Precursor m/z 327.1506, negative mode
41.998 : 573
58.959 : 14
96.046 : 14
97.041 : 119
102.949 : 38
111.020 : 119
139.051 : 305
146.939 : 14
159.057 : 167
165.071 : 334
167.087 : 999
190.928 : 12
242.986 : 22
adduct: [M-H]-
neutral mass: 328.1587
candidate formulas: C9H19F3N8O2 (-1.3 ppm), C19H21FN2O2 (-2.5 ppm), C12H26FN2O5P (+4.7 ppm), C17H20F4N2 (+4.9 ppm); 23 CHNOPSFCl formulas within 5 ppm
formula: C19H21FN2O2
precursor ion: C19H20FN2O2-
smiles: CC(NC(=O)C(c1ccccc1)c1ccccc1)C(=O)NCCF
instrument: Orbitrap ID-X, MSn scans merged into one pseudo-MS2
collision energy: NCE 15/20/40/60 merged
